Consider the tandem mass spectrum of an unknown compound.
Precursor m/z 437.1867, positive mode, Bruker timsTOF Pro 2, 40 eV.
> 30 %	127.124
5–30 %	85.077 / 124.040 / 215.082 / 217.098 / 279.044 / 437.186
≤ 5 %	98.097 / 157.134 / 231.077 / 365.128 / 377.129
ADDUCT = [M+H]+
FORMULA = C20H28N4O5S
SMILES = CCC(CO)N1CCN(S(=O)(=O)c2ccc(NC(=O)c3oc(C)nc3C)cc2)CC1
NAME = N-(4-{[4-(1-hydroxybutan-2-yl)piperazin-1-yl]sulfonyl}phenyl)-2,4-dimethyl-1,3-oxazole-5-carboxamide
